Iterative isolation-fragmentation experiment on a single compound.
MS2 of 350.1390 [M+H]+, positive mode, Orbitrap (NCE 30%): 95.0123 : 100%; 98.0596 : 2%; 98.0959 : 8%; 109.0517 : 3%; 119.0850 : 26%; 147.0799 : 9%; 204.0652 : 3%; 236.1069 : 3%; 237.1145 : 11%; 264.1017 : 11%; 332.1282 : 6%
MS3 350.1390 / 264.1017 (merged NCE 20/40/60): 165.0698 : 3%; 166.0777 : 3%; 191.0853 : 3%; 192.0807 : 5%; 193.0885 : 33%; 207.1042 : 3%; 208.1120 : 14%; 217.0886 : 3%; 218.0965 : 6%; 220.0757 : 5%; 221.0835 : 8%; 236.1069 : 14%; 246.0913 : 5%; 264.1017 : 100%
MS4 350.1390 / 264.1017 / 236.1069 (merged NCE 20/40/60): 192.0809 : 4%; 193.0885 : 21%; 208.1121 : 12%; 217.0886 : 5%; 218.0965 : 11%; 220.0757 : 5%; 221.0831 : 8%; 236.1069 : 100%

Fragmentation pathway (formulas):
C21H20NO4+, minus C4H6O2 gives C17H14NO2+, minus CO gives C16H14NO+
{"formula": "C21H19NO4", "smiles": "Cc1ccc(C(=O)C(C)Oc2cccc(NC(=O)c3ccco3)c2)cc1"}
